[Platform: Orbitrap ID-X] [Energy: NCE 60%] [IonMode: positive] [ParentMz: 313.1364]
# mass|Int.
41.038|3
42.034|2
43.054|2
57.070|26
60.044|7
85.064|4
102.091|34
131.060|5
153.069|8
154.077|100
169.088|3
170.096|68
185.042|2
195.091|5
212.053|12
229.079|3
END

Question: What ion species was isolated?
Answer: [M+H]+
Question: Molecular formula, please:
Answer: C18H20N2OS
Question: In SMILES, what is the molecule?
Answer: CC(C)CC(=O)NC(=S)Nc1ccc2c3c(cccc13)CC2
